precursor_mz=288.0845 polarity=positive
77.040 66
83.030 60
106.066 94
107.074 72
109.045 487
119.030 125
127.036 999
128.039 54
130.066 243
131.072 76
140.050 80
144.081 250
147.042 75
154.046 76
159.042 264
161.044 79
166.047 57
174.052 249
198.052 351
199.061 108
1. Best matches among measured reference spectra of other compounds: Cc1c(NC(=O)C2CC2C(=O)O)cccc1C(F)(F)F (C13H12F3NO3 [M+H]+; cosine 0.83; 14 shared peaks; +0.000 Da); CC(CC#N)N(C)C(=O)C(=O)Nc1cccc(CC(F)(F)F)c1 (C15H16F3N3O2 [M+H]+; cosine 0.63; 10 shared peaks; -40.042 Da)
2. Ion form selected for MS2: [M+H]+
3. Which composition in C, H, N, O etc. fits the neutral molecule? C13H12F3NO3
4. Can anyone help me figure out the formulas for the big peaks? 198.052 C10H7F3N+, 159.042 C8H6F3+, 127.036 C7H5F2+
5. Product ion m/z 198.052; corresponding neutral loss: C3H6O3
6. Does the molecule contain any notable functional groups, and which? carboxylic acid, amide, benzene ring, trifluoromethyl
7. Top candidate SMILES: OC(=O)C1CC1C(=O)Nc1ccc(C)c(C(F)(F)F)c1
8. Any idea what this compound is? 2-{[4-methyl-3-(trifluoromethyl)phenyl]carbamoyl}cyclopropane-1-carboxylic acid
9. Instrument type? Bruker timsTOF Pro 2
10. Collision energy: 60 eV
